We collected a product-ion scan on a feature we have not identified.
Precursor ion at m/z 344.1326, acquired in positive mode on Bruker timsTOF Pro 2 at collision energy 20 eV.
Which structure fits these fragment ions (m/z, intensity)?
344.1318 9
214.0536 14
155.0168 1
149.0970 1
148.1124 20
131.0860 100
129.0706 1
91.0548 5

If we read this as [M+H]+, the neutral should be 344.1326 - 1.0073 = 343.1253 Da.
Of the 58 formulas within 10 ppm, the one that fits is C19H21NO3S (+3.2 ppm, RDBE 10).
Peak-by-peak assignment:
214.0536 C9H12NO3S+, loss of C10H10
148.1124 C10H14N+, loss of C9H8O3S
131.0860 C10H11+, loss of C9H11NO3S
91.0548 C7H7+, loss of C12H15NO3S; benzyl/tropylium
Verdict: Cc1ccccc1S(=O)(=O)CC(=O)NC(c1ccccc1)C1CC1 (formula C19H21NO3S).
